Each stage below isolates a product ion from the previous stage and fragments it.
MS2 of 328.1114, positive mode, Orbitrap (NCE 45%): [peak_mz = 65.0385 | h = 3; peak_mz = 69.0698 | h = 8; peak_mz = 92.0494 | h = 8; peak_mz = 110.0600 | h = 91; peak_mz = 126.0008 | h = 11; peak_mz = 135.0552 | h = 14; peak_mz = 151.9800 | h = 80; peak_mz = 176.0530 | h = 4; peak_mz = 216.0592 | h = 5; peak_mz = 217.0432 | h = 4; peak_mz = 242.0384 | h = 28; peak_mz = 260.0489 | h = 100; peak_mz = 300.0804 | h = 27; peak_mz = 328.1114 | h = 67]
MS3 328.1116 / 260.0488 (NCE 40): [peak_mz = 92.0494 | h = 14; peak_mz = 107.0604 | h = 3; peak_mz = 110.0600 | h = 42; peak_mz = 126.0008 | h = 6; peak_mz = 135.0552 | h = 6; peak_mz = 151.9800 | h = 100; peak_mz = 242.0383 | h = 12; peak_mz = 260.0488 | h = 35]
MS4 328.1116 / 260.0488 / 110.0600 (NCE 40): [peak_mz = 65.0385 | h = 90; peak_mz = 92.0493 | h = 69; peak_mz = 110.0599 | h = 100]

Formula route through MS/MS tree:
C17H18N3O2S+, minus C5H8 gives C12H10N3O2S+
ADDUCT: [M+H]+
FORMULA: C17H17N3O2S
SMILES: O=c1c2sccc2n(CC2CCC2)c(=O)n1Cc1ccccn1
